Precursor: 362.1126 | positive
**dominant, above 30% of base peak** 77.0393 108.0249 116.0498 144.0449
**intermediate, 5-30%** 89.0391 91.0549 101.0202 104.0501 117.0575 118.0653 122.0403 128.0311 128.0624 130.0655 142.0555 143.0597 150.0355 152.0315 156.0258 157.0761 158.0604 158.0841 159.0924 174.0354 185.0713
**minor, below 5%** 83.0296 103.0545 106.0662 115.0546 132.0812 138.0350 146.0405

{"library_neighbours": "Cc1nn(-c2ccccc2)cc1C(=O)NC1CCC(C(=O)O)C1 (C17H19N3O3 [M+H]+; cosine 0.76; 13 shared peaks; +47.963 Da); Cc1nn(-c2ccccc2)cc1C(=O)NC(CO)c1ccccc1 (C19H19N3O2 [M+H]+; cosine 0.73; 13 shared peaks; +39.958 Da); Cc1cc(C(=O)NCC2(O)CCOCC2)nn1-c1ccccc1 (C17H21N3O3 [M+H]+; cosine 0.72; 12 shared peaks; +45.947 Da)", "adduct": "[M+H]+", "candidate_formulas": "C20H18ClF2NO (+2.3 ppm), C20H15N3O4 (-2.6 ppm), C18H14F3N3O2 (+4.2 ppm); 100 CHNOPSFCl formulas within 10 ppm", "formula": "C18H14F3N3O2", "smiles": "Cc1nn(-c2ccccc2)cc1C(=O)Nc1ccc(F)cc1OC(F)F", "instrument": "Bruker timsTOF Pro 2", "collision_energy": "60 eV"}
